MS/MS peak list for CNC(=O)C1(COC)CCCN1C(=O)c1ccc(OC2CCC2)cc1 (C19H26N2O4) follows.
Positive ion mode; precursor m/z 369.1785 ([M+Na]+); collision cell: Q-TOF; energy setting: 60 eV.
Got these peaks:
Peak m/z | I
---: | ---:
134.0613 | 1000
83.0490 | 233
188.1083 | 215
230.1067 | 67
284.1539 | 62
231.1116 | 55
229.0994 | 53
231.1164 | 53
275.1384 | 36
256.1177 | 34
160.0752 | 33
